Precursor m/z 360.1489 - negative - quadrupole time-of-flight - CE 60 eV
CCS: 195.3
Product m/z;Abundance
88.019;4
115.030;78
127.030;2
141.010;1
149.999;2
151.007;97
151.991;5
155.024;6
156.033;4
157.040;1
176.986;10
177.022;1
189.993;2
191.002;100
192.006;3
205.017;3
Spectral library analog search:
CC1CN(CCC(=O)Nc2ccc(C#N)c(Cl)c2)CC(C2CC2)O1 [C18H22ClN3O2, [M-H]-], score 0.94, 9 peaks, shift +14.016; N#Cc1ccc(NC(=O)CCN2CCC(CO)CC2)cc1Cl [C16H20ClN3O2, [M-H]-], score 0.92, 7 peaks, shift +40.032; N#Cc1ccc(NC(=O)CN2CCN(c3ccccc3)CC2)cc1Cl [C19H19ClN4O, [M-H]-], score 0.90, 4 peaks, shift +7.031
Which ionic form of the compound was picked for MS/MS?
[M-H]-
Formula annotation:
C19H24ClN3O2
Notes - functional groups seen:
amide; tertiary amine; nitrile; benzene ring; piperidine; aryl chloride
Q: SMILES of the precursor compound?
N#Cc1ccc(NC(=O)CCN2CCC(C3CCCO3)CC2)cc1Cl
